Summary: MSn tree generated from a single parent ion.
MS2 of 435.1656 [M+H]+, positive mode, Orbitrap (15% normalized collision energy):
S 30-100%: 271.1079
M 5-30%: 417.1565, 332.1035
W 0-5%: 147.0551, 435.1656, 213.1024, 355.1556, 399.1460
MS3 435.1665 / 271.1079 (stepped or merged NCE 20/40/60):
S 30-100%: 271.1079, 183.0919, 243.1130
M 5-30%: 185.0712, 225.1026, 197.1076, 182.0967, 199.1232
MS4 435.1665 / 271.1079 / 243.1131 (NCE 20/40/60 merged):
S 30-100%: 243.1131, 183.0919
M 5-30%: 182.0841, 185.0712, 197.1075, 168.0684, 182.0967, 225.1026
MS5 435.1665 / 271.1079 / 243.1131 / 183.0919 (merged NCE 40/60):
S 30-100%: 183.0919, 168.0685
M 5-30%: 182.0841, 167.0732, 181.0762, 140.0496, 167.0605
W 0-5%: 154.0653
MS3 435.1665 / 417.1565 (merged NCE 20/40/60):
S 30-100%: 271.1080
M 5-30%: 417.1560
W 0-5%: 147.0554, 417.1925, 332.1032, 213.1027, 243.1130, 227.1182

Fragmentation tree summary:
C23H23N4O5+, minus C8H8N2O2 gives C15H15N2O3+, minus CO gives C14H15N2O2+, minus C2H4O2 gives C12H11N2+
C23H23N4O5+, minus H2O gives C23H21N4O4+
formula: C23H22N4O5
smiles: CC1(C)NC2N(C1=O)c1ccccc1C2(O)CC(C(=O)O)n1cnc2ccccc2c1=O
name: Tryptoquivaline Q
